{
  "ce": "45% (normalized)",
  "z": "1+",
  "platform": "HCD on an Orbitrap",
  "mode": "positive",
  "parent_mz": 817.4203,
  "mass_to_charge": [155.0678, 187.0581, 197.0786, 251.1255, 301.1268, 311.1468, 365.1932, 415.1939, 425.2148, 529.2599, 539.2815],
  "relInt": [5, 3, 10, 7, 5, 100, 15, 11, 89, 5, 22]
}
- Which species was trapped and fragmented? [M+Na]+
- From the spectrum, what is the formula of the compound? C38H66O17
- What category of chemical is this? Carboxylic acids and derivatives / Hexacarboxylic acids and derivatives
- Suggested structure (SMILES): O=C(OC(C(=O)OC(C(=O)OCC(O)C(O)C(O)C(O)CO)C(C)CC)C(C)CC)C(OC(=O)C(OC(=O)C(OC(C)=O)C(C)CC)C(C)CC)C(C)CC
